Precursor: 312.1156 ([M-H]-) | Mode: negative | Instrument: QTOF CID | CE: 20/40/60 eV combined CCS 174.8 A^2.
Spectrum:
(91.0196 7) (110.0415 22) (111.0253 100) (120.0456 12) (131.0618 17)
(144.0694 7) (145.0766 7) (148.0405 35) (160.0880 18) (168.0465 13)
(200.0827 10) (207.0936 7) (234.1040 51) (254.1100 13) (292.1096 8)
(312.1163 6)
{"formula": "C17H16FN3O2", "name": "2-(2-fluorophenoxy)-N-[(5-methyl-1H-1,3-benzodiazol-2-yl)methyl]acetamide", "smiles": "Cc1ccc2[nH]c(CNC(=O)COc3ccccc3F)nc2c1"}
